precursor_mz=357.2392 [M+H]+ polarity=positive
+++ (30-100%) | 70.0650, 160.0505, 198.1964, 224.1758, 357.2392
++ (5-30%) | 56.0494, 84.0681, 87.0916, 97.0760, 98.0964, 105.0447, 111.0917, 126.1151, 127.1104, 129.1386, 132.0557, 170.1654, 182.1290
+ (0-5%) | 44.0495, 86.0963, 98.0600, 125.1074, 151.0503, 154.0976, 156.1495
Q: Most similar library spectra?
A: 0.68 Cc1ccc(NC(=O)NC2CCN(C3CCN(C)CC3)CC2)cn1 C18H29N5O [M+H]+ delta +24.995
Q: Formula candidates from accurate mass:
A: C19H36N2S2 (-0.2 ppm), C19H28N6O (-1.5 ppm), C13H33ClN6O3 (+4.7 ppm); 13 CHNOPSFCl formulas within 5 ppm
Q: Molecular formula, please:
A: C19H28N6O
Q: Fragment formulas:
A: 224.1758 C12H22N3O+; 198.1964 C11H24N3+; 160.0505 C8H6N3O+
Q: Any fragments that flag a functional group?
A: 70.0650 = pyrrolinium (proline/pyrrolidine immonium)
Q: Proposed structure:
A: CC(C)N1CCN(C2CCN(C(=O)Nc3cnn4ccccc34)C2)CC1
Q: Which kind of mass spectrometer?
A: Orbitrap ID-X
Q: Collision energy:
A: stepped or merged NCE 20/30/60
